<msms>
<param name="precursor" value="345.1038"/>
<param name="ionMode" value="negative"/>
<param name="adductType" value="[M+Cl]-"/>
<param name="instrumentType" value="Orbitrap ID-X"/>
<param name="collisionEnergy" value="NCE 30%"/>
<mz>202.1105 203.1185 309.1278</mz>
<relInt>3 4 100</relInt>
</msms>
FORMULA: C15H22N2O3S
GROUPS: amide, aniline nitrogen, sulfonamide, benzene ring
SMILES: CCC(=O)N1CCCc2cc(NS(=O)(=O)C(C)C)ccc21
